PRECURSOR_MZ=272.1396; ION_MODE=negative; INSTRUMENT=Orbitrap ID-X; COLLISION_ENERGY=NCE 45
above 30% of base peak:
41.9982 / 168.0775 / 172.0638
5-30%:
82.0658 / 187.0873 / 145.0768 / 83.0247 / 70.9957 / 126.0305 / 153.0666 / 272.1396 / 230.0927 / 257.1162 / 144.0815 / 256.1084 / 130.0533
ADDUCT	[M-H]-
PRECURSOR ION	C15H18N3O2-
FORMULA	C15H19N3O2
RDBE	8
GROUPS	aniline nitrogen; benzene ring; pyrimidine
SMILES	CC(Nc1cc(=O)n(C(C)C)c(=O)[nH]1)c1ccccc1
NAME	Mavacamten
